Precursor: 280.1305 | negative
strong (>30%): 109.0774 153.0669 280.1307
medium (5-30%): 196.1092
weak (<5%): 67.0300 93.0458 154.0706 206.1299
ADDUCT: [M-H]-
FORMULA: C13H19N3O4
FRAGMENTS: 196.1092 C9H14N3O2-, 109.0774 C6H9N2-, 93.0458 C5H5N2-, 67.0300 C3H3N2-
GROUPS: carboxylic acid, amide, morpholine, pyrazole
SMILES: CC(C)n1ccc(C(=O)N2CCOC(CC(=O)O)C2)n1
INSTRUMENT: Bruker timsTOF Pro 2
COLLISION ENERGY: stepped 20/40/60 eV
CCS: 167.1
